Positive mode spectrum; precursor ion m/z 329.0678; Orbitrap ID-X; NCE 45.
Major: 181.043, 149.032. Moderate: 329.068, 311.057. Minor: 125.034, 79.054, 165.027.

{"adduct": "[M+H]+", "formula": "C13H11F3N4OS", "neutral_losses": "H2O (water) to 311.057", "groups": "amide; thiazole; pyrimidine; trifluoromethyl", "smiles": "C1CCc2sc(NC(=O)c3nccc(C(F)(F)F)n3)nc2C1"}
